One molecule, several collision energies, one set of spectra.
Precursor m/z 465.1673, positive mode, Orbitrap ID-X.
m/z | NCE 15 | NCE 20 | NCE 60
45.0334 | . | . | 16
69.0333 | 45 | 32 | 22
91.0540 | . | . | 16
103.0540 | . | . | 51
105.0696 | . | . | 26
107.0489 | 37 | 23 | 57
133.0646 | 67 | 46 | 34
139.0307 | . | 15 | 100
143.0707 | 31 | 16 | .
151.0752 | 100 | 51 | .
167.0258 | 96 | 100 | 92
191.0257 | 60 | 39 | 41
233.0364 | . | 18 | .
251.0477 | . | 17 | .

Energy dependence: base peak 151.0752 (C9H11O2+) at low CE -> 139.0307 (C8H8Cl+) at high CE.
{"adduct": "[M+H]+", "fragments": "251.0477 C13H12ClO3+; 233.0364 C13H10ClO2+; 191.0257 C11H8ClO+; 167.0258 C9H8ClO+; 151.0752 C9H11O2+; 139.0307 C8H8Cl+; 133.0646 C9H9O+; 107.0489 C7H7O+", "formula": "C24H29ClO7", "class": "Benzenoids / Benzene and substituted derivatives", "smiles": "OCC1OC(c2ccc(Cl)c(Cc3ccc(OCCOC4CC4)cc3)c2)C(O)C(O)C1O", "name": "Bexagliflozin"}
